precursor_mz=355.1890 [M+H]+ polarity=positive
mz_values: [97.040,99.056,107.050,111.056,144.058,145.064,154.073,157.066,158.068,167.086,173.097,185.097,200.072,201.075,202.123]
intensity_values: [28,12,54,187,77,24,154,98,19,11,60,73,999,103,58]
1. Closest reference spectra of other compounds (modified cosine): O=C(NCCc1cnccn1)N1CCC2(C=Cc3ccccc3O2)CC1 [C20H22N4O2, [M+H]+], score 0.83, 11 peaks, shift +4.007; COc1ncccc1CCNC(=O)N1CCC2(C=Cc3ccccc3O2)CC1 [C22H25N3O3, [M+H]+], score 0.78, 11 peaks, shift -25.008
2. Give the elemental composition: C18H22N6O2
3. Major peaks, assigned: 202.123 C13H16NO+; 200.072 C12H10NO2+; 185.097 C13H13O+; 173.097 C12H13O+; 157.066 C11H9O+; 154.073 C5H8N5O+; 111.056 C5H7N2O+; 107.050 C7H7O+
4. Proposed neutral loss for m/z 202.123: C5H7N5O
5. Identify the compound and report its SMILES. Cn1nnnc1CCNC(=O)N1CCC2(C=Cc3ccccc3O2)CC1
6. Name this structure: N-[2-(1-methyl-1H-1,2,3,4-tetrazol-5-yl)ethyl]spiro[chromene-2,4'-piperidine]-1'-carboxamide
7. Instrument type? Bruker timsTOF Pro 2
8. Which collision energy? 40 eV
9. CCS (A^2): 189.9
